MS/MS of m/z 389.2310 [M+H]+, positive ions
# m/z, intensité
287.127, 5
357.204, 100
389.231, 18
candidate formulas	C17H25FN10 (-2.7 ppm), C19H28N6O3 (+3.7 ppm), C19H36N2O2S2 (+4.9 ppm), C11H27F3N10O2 (-8.6 ppm), C12H31F2N8O2P (-9.9 ppm); 62 CHNOPSFCl formulas within 10 ppm
formula	C19H28N6O3
rdbe	9
smiles	c1(C)cc(C)nn1-c1nc2c(c(=O)n(CCOC)c(=O)n2C)n1CCC(C)C
instrument	Bruker timsTOF Pro 2
collision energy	20 eV
ccs	193.0
